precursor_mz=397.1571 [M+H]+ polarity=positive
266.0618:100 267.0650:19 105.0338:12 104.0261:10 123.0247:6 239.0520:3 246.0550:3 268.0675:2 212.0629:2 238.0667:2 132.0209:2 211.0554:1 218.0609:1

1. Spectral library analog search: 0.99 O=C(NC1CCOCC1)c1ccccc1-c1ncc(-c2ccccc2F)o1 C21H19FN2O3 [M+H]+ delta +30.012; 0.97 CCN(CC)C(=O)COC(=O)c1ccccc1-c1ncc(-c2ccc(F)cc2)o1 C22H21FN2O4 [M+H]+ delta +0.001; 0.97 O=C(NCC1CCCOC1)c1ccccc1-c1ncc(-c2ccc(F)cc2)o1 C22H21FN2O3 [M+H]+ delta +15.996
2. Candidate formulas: C22H21FN2O4 (+3.3 ppm), C17H19F3N6O2 (-5.9 ppm), C12H25N6O7P (-6.1 ppm), C17H21F5N2O3 (+6.5 ppm), C22H24ClF3O (+7.7 ppm); 137 CHNOPSFCl formulas within 10 ppm
3. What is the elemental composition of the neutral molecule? C22H21FN2O4
4. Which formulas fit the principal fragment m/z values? 266.0618 C16H9FNO2+, 105.0338 C7H5O+, 104.0261 C7H4O+
5. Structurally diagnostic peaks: 105.0338 = benzoyl
6. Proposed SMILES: CCN(CC)C(=O)COC(=O)c1ccccc1-c1ncc(-c2ccccc2F)o1
7. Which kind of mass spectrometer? Bruker timsTOF Pro 2
8. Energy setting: 40 eV
9. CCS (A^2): 193.7
